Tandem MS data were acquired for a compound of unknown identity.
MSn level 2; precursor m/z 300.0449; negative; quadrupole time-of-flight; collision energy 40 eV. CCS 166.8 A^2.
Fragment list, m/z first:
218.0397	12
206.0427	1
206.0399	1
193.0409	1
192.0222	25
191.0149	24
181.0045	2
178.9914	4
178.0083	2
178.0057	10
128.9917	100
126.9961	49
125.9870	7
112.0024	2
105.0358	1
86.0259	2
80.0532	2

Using [M-H]-, the arithmetic 300.0449 + 1.0073 gives 301.0522 Da for M.
Within 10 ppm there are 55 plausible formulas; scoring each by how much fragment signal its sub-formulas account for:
C13H13ClFNO4 +1.5 ppm, 99%
C12H13FNO5P +2.1 ppm, 99%
C8H12N7O2PS +3.6 ppm, 100%
C12H16NO4PS -5.3 ppm, 100%
On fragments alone C13H13ClFNO4 and C8H12N7O2PS are a draw. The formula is C13H13ClFNO4 (+1.5 ppm, RDBE 7).
Given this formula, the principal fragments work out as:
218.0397 C9H10ClFNO2-, loss of C4H2O2
192.0222 C10H7ClNO-, loss of C3H5FO3
178.0057 C9H5ClNO-, loss of C4H7FO3
128.9917 C6H3ClF-, loss of C7H9NO4
Substructure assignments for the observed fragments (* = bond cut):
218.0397 *OCCN(*)C(=O)c1cc(Cl)ccc1F
128.9917 *c1cc(Cl)ccc1F
This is 2-[4-(5-chloro-2-fluorobenzoyl)morpholin-2-yl]acetic acid (C13H13ClFNO4): O=C(O)CC1CN(C(=O)c2cc(Cl)ccc2F)CCO1
